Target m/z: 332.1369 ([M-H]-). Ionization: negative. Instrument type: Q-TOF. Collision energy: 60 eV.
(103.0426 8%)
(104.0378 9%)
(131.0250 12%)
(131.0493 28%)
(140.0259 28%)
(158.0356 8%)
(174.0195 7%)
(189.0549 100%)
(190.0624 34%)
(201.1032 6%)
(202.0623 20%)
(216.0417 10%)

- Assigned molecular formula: C15H19N5O4
- Identified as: methyl 5-[(2R)-2-(carbamoylamino)pentanamido]-1H-indazole-3-carboxylate
- Write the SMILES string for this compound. CCCC(NC(N)=O)C(=O)Nc1ccc2[nH]nc(C(=O)OC)c2c1
